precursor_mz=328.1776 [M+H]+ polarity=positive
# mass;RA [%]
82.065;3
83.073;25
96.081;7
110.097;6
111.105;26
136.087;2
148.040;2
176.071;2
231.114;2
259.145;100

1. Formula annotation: C17H21N5O2
2. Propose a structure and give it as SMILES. COc1cc(C#N)ccc1OCCN1CCCCC1c1nc[nH]n1
3. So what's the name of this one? 3-methoxy-4-{2-[2-(1H-1,2,4-triazol-3-yl)piperidin-1-yl]ethoxy}benzonitrile
4. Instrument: Bruker timsTOF Pro 2
5. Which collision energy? 40 eV
6. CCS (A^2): 177.8
